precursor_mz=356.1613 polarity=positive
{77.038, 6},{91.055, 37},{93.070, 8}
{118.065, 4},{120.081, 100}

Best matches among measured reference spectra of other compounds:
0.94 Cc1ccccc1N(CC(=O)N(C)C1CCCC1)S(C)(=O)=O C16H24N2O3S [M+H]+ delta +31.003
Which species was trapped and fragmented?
[M+H]+
Neutral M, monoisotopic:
355.1532
Elemental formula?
C19H21N3O4
Main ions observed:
120.081 C8H10N+; 118.065 C8H8N+; 93.070 C7H9+; 91.055 C7H7+; 77.038 C6H5+
Give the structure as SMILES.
Cc1ccc(N2CC(C(=O)N3CC(c4cc(CO)on4)C3)CC2=O)cc1
Instrument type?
Bruker timsTOF Pro 2
CE:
60 eV
Collision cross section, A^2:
187.7
